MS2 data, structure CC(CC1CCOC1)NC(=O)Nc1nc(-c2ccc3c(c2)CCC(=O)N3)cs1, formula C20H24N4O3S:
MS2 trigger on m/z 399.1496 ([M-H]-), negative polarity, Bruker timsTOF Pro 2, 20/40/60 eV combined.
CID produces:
156.069 4
171.056 12
183.057 6
184.064 11
189.013 15
190.033 12
217.044 91 C11H9N2OS-
244.055 100 C12H10N3OS-
399.150 59 C20H23N4O3S-
